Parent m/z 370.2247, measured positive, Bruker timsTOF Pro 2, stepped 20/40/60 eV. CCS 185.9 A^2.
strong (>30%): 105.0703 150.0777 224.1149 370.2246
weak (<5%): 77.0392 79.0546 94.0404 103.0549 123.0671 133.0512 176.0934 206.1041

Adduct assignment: [M+H]+. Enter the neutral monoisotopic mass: 369.2165. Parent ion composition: C20H28N5O2+. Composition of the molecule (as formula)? C20H27N5O2. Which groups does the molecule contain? alcohol, aniline nitrogen, benzene ring, imidazole, pyrimidine. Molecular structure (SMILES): c1cc(C)ccc1CC(CC)N(C)c1ncnc2c1ncn2C(CO)CO.
